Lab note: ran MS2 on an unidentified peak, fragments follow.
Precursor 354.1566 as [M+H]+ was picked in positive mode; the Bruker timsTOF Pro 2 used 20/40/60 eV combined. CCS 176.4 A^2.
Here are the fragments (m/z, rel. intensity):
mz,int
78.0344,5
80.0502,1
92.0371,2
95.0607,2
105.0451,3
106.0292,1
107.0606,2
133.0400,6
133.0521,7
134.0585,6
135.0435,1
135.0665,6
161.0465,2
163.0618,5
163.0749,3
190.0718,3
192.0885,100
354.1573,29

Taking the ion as [M+H]+, the neutral mass is 354.1566 - 1.0073 = 353.1493 Da.
The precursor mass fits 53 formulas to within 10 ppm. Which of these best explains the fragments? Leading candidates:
C18H19N5O3 +1.5 ppm, 100%
C15H20FN5O4 -1.7 ppm, 100%
C16H24N3O4P -3.2 ppm, 100%
C17H24ClN3O3 -3.7 ppm, 100%
Tied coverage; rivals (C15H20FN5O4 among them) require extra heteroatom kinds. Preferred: C18H19N5O3, +1.5 ppm, RDBE 12.
Fragment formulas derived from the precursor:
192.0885 C8H10N5O+, loss of C10H10O2
163.0618 C7H7N4O+, loss of C11H13NO2
135.0665 C6H7N4+, loss of C12H13NO3
133.0521 C6H5N4+, loss of C12H15NO3
78.0344 C5H4N+, loss of C13H16N4O3
Conclusion: N-[2-(1,3-dioxaindan-5-yl)propan-2-yl]-N,3-dimethyl-3H-[1,2,3]triazolo[4,5-b]pyridine-6-carboxamide, C18H19N5O3, CN(C(=O)c1cnc2c(c1)nnn2C)C(C)(C)c1ccc2c(c1)OCO2.
